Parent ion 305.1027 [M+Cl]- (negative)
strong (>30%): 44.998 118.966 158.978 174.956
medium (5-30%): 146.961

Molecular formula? C11H18N4O4. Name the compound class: Imidazoles. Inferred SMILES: c1([N+](=O)[O-])cnc(C)n1CC(O)CN1CCOCC1. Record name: Morinidazole (R enantiomer). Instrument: Orbitrap ID-X. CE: NCE 15/20/60 merged.
